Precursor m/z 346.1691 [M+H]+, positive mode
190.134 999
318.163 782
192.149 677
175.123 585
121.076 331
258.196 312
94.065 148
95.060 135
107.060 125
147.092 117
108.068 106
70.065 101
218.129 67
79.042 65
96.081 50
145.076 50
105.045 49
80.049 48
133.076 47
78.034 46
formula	C17H23N5OS
groups	amide; pyridine; piperidine
smiles	CCCc1nnsc1C(=O)NCC1CCN(c2ccncc2)CC1
instrument	Orbitrap ID-X, MSn scans merged into one pseudo-MS2
collision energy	merged NCE 15/20/30/40/60
